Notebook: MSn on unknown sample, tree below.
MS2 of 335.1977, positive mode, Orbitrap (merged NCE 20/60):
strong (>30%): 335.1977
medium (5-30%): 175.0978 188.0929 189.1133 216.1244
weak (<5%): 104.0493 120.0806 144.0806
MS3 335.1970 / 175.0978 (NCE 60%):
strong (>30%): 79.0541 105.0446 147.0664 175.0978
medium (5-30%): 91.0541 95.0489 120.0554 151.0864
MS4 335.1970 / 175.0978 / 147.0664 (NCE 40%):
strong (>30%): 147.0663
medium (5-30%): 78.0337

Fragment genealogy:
C19H23N6+, minus C10H12N2 gives C9H11N4+, minus C2H4 gives C7H7N4+
1. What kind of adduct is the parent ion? [M+H]+
2. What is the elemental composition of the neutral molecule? C19H22N6
3. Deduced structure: c1ccc(N2CCN(c3c4c(nc5ncnn35)CCCC4)CC2)cc1
